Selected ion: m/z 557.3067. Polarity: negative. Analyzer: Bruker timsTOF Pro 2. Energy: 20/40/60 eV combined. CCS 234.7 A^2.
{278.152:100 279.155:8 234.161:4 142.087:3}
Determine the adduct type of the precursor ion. [2M-H]-. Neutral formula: C14H21N3O3. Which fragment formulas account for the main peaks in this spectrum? 278.152 C14H20N3O3-, 234.161 C13H20N3O-. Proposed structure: Cn1ccc(CCC(=O)NC2CCC(C(=O)O)CC2)n1.
